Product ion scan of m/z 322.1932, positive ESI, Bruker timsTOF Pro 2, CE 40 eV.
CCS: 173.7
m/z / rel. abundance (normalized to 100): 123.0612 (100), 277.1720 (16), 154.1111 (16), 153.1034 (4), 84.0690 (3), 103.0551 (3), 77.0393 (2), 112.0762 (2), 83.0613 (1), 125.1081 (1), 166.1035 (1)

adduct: [M+H]+
neutral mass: 321.1853
formula: C17H24FN3O2
groups: amide, tertiary amine, benzene ring, piperazine, aryl fluoride
smiles: Cc1cc(CN2CCN(C3(C(N)=O)CCOC3)CC2)ccc1F
